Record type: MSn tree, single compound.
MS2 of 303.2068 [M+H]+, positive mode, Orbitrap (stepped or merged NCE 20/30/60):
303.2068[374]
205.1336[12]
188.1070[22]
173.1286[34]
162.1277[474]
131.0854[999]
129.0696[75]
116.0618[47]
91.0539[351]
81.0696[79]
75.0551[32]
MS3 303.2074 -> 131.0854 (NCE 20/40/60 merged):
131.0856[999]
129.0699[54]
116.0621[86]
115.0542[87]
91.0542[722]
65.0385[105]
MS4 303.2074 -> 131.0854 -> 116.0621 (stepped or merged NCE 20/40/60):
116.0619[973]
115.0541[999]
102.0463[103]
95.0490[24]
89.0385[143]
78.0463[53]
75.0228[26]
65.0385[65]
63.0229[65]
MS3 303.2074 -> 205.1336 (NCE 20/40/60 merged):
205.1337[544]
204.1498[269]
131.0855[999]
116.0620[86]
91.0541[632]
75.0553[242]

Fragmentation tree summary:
C18H27N2O2+ -(C8H16N2O2)-> C10H11+ -(CH3)-> C9H8+
C18H27N2O2+ -(C6H10O)-> C12H17N2O+
FORMULA	C18H26N2O2
SMILES	CN(C(=O)NC1CCC(O)CC1)C1CCc2ccccc2C1
NAME	3-methyl-1-[(1r,4r)-4-hydroxycyclohexyl]-3-(1,2,3,4-tetrahydronaphthalen-2-yl)urea
